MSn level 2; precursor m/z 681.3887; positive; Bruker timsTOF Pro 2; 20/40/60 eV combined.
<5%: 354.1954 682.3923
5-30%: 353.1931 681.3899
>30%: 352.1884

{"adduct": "[2M+Na]+", "formula": "C20H27NO3"}
